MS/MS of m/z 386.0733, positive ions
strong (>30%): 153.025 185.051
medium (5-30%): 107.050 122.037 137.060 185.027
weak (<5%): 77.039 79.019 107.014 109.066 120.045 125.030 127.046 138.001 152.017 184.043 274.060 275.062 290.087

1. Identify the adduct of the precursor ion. [M+H]+
2. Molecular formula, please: C16H19NO6S2
3. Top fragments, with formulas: 185.051 C8H11NO2S+, 153.025 C7H7NOS+, 137.060 C8H9O2+
4. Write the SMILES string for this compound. COC(=O)c1c(NS(=O)(=O)c2cc(OC)cc(OC)c2)sc(C)c1C
5. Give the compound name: methyl 2-(3,5-dimethoxybenzenesulfonamido)-4,5-dimethylthiophene-3-carboxylate
6. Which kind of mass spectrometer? Bruker timsTOF Pro 2
7. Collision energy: 40 eV
8. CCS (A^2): 187.8
